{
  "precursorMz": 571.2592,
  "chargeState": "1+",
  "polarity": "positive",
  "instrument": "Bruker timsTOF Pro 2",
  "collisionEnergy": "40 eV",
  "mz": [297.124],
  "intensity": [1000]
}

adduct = [2M+Na]+
formula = C12H22N2O3S
